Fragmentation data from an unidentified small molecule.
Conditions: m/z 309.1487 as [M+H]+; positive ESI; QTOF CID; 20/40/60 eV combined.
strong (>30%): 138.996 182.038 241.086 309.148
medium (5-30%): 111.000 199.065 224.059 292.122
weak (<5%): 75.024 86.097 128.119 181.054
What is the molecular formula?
C15H21ClN4O
Which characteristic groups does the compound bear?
amide, guanidine, benzene ring, aryl chloride
In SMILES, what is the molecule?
N(C(N)=NCCNC(=O)c1ccc(Cl)cc1)C(C)C1CC1
Compound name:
N-[2-({amino[(1-cyclopropylethyl)amino]methylidene}amino)ethyl]-4-chlorobenzamide
